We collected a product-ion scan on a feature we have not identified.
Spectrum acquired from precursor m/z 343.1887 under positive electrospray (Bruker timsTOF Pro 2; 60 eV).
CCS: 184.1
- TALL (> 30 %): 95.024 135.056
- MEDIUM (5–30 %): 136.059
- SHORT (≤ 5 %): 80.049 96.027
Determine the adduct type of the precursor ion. [M+H]+. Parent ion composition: C17H23N6O2+. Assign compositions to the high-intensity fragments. 135.056 C7H7N2O+, 95.024 C4H3N2O+. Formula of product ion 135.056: C7H7N2O+. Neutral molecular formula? C17H22N6O2. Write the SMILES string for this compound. CN(C)c1nc(O)cc(C2CCN(C(=O)c3cnn(C4CC4)c3)C2)n1.
